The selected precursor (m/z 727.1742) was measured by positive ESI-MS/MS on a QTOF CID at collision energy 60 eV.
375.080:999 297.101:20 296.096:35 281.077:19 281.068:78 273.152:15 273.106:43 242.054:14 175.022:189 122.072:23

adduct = [2M+Na]+
formula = C16H20N2O3S2
precursor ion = C32H40N4NaO6S4+
